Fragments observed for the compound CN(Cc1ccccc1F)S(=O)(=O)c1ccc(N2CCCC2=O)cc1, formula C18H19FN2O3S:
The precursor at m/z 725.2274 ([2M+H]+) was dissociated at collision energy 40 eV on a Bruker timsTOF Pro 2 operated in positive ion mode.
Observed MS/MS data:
-----
109.0450=100.0 = C7H6F+
224.0381=5.8 = C10H10NO3S+
160.0781=3.3
268.1161=3.2
-----
